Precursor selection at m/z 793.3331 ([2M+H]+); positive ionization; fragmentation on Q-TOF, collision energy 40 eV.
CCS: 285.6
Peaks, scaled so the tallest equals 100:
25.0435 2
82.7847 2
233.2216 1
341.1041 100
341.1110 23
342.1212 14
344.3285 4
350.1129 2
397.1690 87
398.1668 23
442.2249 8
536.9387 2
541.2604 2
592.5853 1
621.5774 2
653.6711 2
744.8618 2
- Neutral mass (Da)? 396.1620
- Annotated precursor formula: C42H49N8O4S2+
- Top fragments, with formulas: 397.1690 C21H25N4O2S+
- Give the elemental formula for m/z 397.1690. C21H25N4O2S+
- Which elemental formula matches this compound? C21H24N4O2S
- Unsaturation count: 12
- Annotated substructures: amide; benzene ring; pyridine; pyrazole
- Proposed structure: Cc1c(C(=O)Nc2cccc(CS(=O)C(C)(C)C)c2)cnn1-c1ccccn1
